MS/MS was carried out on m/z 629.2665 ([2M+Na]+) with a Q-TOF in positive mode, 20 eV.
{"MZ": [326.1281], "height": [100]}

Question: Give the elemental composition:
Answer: C16H18FN3O2
Question: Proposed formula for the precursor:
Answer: C32H36F2N6NaO4+
